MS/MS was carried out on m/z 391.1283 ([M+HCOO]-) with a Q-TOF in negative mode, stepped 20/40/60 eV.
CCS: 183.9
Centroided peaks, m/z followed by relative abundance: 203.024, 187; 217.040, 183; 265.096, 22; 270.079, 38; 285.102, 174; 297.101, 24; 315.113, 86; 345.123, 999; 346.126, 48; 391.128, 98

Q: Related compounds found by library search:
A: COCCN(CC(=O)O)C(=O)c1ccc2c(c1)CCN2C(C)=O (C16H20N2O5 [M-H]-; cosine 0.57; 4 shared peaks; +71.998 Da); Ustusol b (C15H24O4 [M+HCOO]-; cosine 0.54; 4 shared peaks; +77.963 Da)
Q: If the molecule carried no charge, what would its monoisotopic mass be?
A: 346.1304
Q: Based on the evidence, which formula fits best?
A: C16H18F4N2O2
Q: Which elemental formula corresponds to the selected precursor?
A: C17H19F4N2O4-
Q: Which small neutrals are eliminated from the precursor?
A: CH2O2 (formic acid from the adduct) to 345.123
Q: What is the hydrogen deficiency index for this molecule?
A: 7
Q: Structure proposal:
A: CC1(CO)CN(c2cc(C(F)(F)F)c(F)cc2C#N)CC1(C)CO
